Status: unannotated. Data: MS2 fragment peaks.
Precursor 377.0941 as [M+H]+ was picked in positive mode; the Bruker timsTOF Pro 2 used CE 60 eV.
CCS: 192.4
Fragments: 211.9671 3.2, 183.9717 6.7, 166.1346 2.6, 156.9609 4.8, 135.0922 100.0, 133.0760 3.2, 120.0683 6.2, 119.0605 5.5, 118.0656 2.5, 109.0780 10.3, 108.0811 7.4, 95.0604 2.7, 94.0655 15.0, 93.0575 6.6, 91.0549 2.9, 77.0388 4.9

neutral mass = 376.0858
precursor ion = C18H19Cl2N4O+
formula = C18H18Cl2N4O
smiles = CN(C(=O)c1[nH]c2ccc(Cl)cc2c1Cl)C1CCCc2c1cnn2C
